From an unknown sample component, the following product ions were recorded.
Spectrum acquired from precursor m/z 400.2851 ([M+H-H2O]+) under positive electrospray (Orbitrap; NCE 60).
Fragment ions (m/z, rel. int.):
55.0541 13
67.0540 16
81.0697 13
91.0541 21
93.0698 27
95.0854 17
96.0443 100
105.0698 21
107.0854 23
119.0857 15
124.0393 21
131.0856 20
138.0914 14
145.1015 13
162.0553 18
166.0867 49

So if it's [M+H-H2O]+, the molecule itself is 400.2851 + 17.0033 = 417.2884 Da.
Candidates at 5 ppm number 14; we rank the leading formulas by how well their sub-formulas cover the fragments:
C25H39NO4 +1.1 ppm, 100%
C18H39N7O2S -0.5 ppm, 95%
C19H40N5O3P +3.6 ppm, 95%
Of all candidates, C25H39NO4 explains the product ions best (+1.1 ppm, RDBE 7).
Annotated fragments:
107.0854 C8H11+, loss of C17H27NO3
96.0443 C5H6NO+, loss of C20H32O2
81.0697 C6H9+, loss of C19H29NO3
67.0540 C5H7+, loss of C20H31NO3
55.0541 C4H7+, loss of C21H31NO3
All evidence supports C25H39NO4 with the connectivity C1(=O)NC(CC(C)C)C2C(C)C(C)=CC3C=C(C)CCCC(O)C(OC)CC(=O)C132.
Which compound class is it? Isoindoles and derivatives / Isoindolines
